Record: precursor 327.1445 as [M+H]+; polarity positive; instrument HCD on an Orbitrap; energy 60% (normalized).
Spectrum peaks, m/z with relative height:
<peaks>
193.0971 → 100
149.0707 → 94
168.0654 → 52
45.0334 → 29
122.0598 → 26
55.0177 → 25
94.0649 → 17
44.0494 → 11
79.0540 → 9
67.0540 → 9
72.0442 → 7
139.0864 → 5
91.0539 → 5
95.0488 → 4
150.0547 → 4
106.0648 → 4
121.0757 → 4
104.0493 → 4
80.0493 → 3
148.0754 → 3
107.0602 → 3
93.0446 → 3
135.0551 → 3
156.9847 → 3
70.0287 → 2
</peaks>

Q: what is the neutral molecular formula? C17H18N4O3
Identify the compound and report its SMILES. O=C(NCCn1cc(-c2ccoc2)cn1)c1noc2c1CCCC2
